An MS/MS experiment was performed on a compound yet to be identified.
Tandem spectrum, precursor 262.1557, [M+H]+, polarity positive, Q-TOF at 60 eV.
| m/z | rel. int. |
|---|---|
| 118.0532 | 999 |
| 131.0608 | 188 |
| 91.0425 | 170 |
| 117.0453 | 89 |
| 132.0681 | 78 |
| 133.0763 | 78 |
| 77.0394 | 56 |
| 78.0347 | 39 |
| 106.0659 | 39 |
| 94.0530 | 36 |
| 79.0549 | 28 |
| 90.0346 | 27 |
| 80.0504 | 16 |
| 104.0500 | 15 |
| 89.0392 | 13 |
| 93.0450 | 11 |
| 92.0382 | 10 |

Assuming [M+H]+, subtracting the adduct gives 262.1557 - 1.0073 = 261.1484 Da for the neutral.
Exam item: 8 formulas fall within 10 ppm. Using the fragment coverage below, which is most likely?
C7H19N9S 0.0 ppm, 21%
C11H20FN3O3 -1.7 ppm, 5%
C14H19N3O2 +2.7 ppm, 100%
C9H20ClN7 +5.9 ppm, 4%
C7H16FN9O +8.6 ppm, 92%
Formula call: C14H19N3O2 | +2.7 ppm | RDBE 7
Fragments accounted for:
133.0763 C8H9N2+, loss of C6H11NO2
132.0681 C8H8N2+, loss of C6H12NO2
131.0608 C8H7N2+, loss of C6H13NO2
118.0532 C7H6N2+, loss of C7H14NO2
117.0453 C7H5N2+, loss of C7H15NO2
106.0659 C7H8N+, loss of C7H12N2O2
91.0425 C6H5N+, loss of C8H15N2O2
78.0347 C5H4N+, loss of C9H16N2O2
77.0394 C6H5+, loss of C8H15N3O2
Observed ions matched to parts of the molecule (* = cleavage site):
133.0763 *C(c1ncccn1)C1CC1
132.0681 *C(c1ncccn1)C1CC1
131.0608 *C(c1ncccn1)C1CC1
Compound: CCC1(C(=O)NC(c2ncccn2)C2CC2)COC1; Formula: C14H19N3O2
Similar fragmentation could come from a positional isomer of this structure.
